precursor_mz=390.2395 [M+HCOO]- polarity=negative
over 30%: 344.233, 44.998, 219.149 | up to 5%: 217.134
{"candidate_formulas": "C10H29F2N9O2 (+0.2 ppm), C20H31N3O2 (-1.0 ppm), C15H32ClN7 (+1.5 ppm), C13H31N9S (-2.9 ppm), C13H28FN9O (+3.5 ppm); 7 CHNOPSFCl formulas within 5 ppm", "formula": "C20H31N3O2", "precursor_ion": "C21H32N3O4-", "smiles": "CCCN(CCC)C(=O)c1ccc(NC(=O)NC2CCCCC2)cc1", "instrument": "Orbitrap ID-X", "collision_energy": "NCE 20%"}
